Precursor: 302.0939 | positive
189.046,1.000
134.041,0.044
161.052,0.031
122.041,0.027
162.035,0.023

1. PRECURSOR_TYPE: [M+H-NH3]+
2. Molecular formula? C15H15FN4O3
3. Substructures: amide; alcohol; benzene ring; pyrrolidine; pyrazole; aryl fluoride
4. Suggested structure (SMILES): c1nn(-c2ccccc2F)cc1C(=O)N1CC(O)CC1C(N)=O
5. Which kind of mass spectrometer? Bruker timsTOF Pro 2
6. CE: 40 eV
7. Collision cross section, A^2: 166.5
